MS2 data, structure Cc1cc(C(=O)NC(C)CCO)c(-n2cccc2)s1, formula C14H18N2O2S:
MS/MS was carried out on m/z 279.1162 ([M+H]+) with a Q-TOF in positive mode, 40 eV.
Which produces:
Dominant, >30%:
162.038 [C9H8NS+],190.033 [C10H8NOS+]
Intermediate, 5-30%:
91.055,117.058,118.066,129.058,130.066,135.027,164.035
Minor, <5%:
128.050,134.019,192.032
CCS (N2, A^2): 160.5
